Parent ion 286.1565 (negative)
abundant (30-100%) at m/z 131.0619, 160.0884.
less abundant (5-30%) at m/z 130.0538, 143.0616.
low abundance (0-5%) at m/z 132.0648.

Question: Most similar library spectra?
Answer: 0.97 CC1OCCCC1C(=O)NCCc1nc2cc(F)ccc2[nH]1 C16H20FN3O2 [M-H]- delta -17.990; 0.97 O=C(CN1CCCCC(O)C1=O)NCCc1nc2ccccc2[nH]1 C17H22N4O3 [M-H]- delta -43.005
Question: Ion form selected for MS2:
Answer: [M-H]-
Question: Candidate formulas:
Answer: C8H23ClFN7O (+0.4 ppm), C16H21N3O2 (+1.4 ppm), C14H26NO3P (-4.4 ppm); 14 CHNOPSFCl formulas within 10 ppm
Question: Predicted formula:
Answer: C16H21N3O2
Question: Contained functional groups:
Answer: amide; benzene ring; imidazole
Question: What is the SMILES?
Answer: n1c(CCNC(=O)C2CCCOC2C)[nH]c2ccccc12
Question: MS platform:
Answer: Bruker timsTOF Pro 2
Question: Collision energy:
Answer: 40 eV
Question: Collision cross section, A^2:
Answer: 171.0
